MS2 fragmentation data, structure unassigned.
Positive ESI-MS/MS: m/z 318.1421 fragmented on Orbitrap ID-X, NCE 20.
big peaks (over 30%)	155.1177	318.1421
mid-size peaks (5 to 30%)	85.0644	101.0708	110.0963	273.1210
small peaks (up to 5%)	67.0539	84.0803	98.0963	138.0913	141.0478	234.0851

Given [M+H]+, one obtains M = 318.1421 - 1.0073 = 317.1348 Da.
There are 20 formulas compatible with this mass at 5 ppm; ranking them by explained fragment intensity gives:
C14H18F3N3O2 -0.9 ppm, 99%
C9H16FN9O3 -3.8 ppm, 99%
C12H23N5OS2 +1.3 ppm, 86%
C12H15N9O2 -0.1 ppm, 85%
C14H18F3N3O2 and C9H16FN9O3 tie on the fragments. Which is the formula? C14H18F3N3O2 (-0.9 ppm, RDBE 6).
Peak-by-peak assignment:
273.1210 C13H16F3N2O+, loss of formamide (or NH3 + CO) (CH3NO)
155.1177 C8H15N2O+, loss of C6H4F3NO
110.0963 C7H12N+, loss of C7H7F3N2O2
101.0708 C4H9N2O+, loss of C10H10F3NO
85.0644 C5H9O+, loss of C9H10F3N3O
Annotation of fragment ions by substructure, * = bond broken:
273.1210 *CN1CCCC(COc2ncccc2C(F)(F)F)C1
155.1177 *CC1CCCN(CC(N)=O)C1
110.0963 *CC1CCCN(C*)C1
The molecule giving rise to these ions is NC(=O)CN1CCCC(COc2ncccc2C(F)(F)F)C1 (C14H18F3N3O2).
